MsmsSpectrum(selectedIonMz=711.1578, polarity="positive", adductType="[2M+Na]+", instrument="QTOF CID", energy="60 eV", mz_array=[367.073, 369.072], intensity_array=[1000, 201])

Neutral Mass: 344.0840
Formula: C17H14ClFN4O
